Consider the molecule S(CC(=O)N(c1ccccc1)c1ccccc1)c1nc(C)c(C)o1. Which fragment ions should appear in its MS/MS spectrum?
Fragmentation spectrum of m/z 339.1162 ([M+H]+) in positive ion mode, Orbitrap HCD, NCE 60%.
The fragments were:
- Tall (>30%): 55.0540 82.0648 128.0162 [C5H6NOS+] 142.0319 [C6H8NOS+]
- Medium (5-30%): 100.0212 [C4H6NS+] 167.0729 [C12H9N+] 180.0807 [C13H10N+] 182.0964 [C13H12N+]
